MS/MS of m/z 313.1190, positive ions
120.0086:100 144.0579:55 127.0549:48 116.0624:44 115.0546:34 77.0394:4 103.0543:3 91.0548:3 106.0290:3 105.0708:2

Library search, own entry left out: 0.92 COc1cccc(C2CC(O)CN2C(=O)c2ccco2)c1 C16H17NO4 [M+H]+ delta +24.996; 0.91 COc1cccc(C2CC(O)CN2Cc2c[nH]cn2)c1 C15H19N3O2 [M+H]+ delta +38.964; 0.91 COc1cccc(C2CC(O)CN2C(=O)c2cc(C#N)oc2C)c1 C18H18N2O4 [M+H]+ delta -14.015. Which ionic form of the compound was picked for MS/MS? [M+H]+. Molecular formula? C17H16N2O4. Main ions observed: 144.0579 C10H8O+; 127.0549 C10H7+; 120.0086 C6H2NO2+. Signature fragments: 91.0548 = benzyl/tropylium; 77.0394 = phenyl. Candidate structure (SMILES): COc1cccc(C2CC(O)CN2C(=O)c2ccc(C#N)o2)c1. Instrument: Bruker timsTOF Pro 2. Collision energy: 60 eV. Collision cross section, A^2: 175.0.
